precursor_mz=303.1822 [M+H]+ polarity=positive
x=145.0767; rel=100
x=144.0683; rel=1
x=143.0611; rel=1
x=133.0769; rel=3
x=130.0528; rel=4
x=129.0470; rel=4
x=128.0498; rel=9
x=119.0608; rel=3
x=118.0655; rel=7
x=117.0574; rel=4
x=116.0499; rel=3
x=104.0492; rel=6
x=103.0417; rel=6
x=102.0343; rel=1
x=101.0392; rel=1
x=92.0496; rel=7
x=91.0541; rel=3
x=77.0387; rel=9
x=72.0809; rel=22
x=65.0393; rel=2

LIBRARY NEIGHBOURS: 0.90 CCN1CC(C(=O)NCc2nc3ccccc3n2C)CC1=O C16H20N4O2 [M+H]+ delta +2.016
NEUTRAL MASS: 302.1743
FORMULA: C16H22N4O2
FRAGMENTS: 145.0767 C9H9N2+, 128.0498 C9H6N+, 92.0496 C6H6N+, 77.0387 C6H5+, 72.0809 C4H10N+
DIAGNOSTIC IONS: 77.0387 = phenyl; 72.0809 = valine immonium
SMILES: CC(=O)NC(C(=O)NCc1nc2ccccc2n1C)C(C)C
NAME: 2-acetamido-3-methyl-N-[(1-methyl-1H-1,3-benzodiazol-2-yl)methyl]butanamide
INSTRUMENT: Bruker timsTOF Pro 2
COLLISION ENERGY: 60 eV
CCS: 170.4
